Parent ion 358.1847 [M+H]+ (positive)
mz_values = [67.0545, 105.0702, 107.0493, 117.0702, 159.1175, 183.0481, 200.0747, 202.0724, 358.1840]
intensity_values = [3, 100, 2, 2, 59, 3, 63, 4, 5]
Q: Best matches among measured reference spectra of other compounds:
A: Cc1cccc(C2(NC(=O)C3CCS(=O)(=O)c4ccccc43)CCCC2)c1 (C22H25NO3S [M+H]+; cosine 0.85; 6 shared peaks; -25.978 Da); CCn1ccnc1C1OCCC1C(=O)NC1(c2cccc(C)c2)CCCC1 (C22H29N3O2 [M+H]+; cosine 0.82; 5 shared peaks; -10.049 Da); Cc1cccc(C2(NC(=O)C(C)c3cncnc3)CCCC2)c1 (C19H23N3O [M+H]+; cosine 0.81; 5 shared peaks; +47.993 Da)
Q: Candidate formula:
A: C21H27NO2S
Q: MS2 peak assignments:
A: 200.0747 C9H14NO2S+; 183.0481 C9H11O2S+; 159.1175 C12H15+; 105.0702 C8H9+; 67.0545 C5H7+
Q: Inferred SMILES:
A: CCS(=O)(=O)c1ccc(CNC(Cc2ccccc2C)C2CC2)cc1
Q: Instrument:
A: Bruker timsTOF Pro 2
Q: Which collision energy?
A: 20 eV
Q: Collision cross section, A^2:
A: 186.2
